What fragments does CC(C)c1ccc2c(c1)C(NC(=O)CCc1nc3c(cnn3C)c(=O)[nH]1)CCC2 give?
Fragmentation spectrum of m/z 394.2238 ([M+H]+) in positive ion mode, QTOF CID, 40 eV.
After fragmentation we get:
mz & norm. int. & ion \\
205.0723 & 0.66 & C9H9N4O2+ \\
177.0775 & 0.20 & C8H9N4O+ \\
173.1326 & 0.82 & C13H17+ \\
131.0859 & 1.00 & C10H11+ \\
129.0700 & 0.03 & C10H9+ \\
117.0702 & 0.05 & C9H9+ \\
91.0546 & 0.04 & C7H7+ \\
CCS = 205.5
